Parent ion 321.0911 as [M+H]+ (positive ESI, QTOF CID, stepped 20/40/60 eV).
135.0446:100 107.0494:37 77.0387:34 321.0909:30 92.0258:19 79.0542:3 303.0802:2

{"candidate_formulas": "C15H16N2O4S (+2.3 ppm), C10H17ClN6O2S (+5.0 ppm), C17H14F2O4 (-6.8 ppm), C12H20N2O4S2 (-8.2 ppm), C12H12N6O5 (-9.7 ppm); 81 CHNOPSFCl formulas within 10 ppm", "formula": "C15H16N2O4S", "fragments": "135.0446 C8H7O2+; 107.0494 C7H7O+; 77.0387 C6H5+", "diagnostic_ions": "135.0446 = methylenedioxybenzyl or methoxybenzoyl; 77.0387 = phenyl", "smiles": "CCc1nc(NC(=O)c2cccc(OC)c2)sc1C(=O)OC"}
